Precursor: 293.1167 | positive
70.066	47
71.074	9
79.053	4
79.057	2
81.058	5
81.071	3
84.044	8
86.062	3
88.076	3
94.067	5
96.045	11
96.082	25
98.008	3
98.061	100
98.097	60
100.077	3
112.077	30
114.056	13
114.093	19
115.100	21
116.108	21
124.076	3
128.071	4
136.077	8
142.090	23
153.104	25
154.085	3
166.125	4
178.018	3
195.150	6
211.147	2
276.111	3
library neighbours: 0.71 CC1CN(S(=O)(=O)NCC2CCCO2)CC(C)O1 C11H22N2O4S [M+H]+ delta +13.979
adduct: [M+H]+
formula: C11H20N2O5S
fragments: 98.097 C6H12N+, 98.061 C5H8NO+, 70.066 C4H8N+
diagnostic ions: 70.066 = pyrrolinium (proline/pyrrolidine immonium)
smiles: CC1CN(S(=O)(=O)N2CCC(C(=O)O)C2)CC(C)O1
instrument: Bruker timsTOF Pro 2
collision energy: 40 eV
ccs: 159.7
